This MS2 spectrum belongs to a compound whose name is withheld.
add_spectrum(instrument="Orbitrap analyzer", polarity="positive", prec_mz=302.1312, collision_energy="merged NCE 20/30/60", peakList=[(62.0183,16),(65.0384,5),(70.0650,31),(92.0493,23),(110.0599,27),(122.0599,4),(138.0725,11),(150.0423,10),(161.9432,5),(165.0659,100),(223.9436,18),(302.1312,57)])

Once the [M+H]+ adduct is accounted for, M = 302.1312 - 1.0073 = 301.1239 Da.
My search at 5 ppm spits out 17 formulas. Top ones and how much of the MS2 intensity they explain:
C13H17F2N3O3 +0.4 ppm, 84%
C9H16FN9S +1.9 ppm, 70%
C7H18F2N7O2P +3.8 ppm, 74%
C16H16FN3O2 +4.2 ppm, 80%
The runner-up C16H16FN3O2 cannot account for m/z 138.0725, which C13H17F2N3O3 explains as C5H10F2NO+.
C13H17F2N3O3 accounts for the largest share of fragment intensity and is selected (+0.4 ppm, RDBE 6).
Fragments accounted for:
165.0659 C8H9N2O2+, loss of C5H9F2NO
138.0725 C5H10F2NO+, loss of C8H8N2O2
110.0599 C6H8NO+, loss of C7H10F2N2O2
92.0493 C6H6N+, loss of C7H12F2N2O3
70.0650 C4H8N+, loss of C9H10F2N2O3; pyrrolinium (proline/pyrrolidine immonium)
These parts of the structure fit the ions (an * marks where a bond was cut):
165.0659 *C(=O)Nc1nc(C)ccc1OC
138.0725 *N1CCC(OC(F)F)C1
92.0493 *c1ccc(C)nc1*
70.0650 *C1CCN(*)C1
Our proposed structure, c1(OC)ccc(C)nc1NC(=O)N1CCC(OC(F)F)C1, matches the formula C13H17F2N3O3.
